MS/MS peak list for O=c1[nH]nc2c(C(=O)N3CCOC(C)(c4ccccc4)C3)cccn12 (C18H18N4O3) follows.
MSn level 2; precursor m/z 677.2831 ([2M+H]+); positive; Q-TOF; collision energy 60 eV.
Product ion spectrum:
78.0345 = 6.4 [C5H4N+]
119.0869 = 8.4 [C9H11+]
143.0858 = 43.3 [C11H11+]
146.0960 = 9.4 [C10H12N+]
160.1136 = 58.1 [C11H14N+]
162.0321 = 44.5
177.1165 = 13.5 [C9H13N4+]
180.0435 = 5.5
186.0889 = 8.8
205.0726 = 100.0 [C9H9N4O2+]
252.1156 = 8.2
277.1106 = 6.2 [C16H13N4O+]
339.1466 = 27.9 [C18H19N4O3+]
